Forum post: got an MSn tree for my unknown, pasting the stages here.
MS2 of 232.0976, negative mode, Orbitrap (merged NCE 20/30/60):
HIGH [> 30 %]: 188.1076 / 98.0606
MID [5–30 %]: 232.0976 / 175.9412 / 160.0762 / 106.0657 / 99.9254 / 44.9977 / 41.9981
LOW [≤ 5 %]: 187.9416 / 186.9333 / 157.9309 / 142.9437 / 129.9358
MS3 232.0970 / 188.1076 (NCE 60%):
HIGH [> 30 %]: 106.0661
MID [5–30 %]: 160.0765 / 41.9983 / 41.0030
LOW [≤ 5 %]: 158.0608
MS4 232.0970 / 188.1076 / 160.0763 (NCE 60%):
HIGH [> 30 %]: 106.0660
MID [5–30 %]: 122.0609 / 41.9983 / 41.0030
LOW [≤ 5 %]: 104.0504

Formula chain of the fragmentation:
C13H14NO3-, minus CO2 gives C12H14NO-, minus C2H4 gives C10H10NO-
Question: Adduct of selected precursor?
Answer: [M-H]-
Question: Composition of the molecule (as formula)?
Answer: C13H15NO3
Question: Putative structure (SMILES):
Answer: C1CCC1C(=O)Nc1ccc(C)c(C(=O)O)c1
Question: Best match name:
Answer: 5-(Cyclobutanecarboxamido)-2-methylbenzoic acid
